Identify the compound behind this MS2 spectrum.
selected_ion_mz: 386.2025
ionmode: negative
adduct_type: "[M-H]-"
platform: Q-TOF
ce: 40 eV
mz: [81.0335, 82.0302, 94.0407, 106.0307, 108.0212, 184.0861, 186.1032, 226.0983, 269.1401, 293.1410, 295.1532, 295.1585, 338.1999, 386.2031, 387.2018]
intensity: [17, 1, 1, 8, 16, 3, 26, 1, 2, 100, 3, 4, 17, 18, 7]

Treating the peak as [M-H]- leaves a neutral of 386.2025 + 1.0073 = 387.2098 Da.
54 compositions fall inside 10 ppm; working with C20H29N5OS (+1.3 ppm; RDBE 9).
Which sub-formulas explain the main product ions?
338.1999 C19H24N5O-, loss of methanethiol (CH4S)
293.1410 C17H17N4O-, loss of C3H11NS
186.1032 C11H12N3-, loss of C9H16N2OS
108.0212 C4H2N3O-, loss of C16H26N2S
Bond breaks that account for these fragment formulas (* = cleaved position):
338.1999 *C1CN(CC(=O)N=c2cc[nH]n2Cc2cccc(C)c2)CC1N(C)C
293.1410 *C1CN(CC(=O)N=c2cc[nH]n2Cc2cccc(C)c2)CC1*
186.1032 *N=c1cc[nH]n1Cc1cccc(C)c1
108.0212 *C(=O)N=c1cc[nH]n1*
In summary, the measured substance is CSC1CN(CC(=O)N=c2cc[nH]n2Cc2cccc(C)c2)CC1N(C)C, of composition C20H29N5OS.
Some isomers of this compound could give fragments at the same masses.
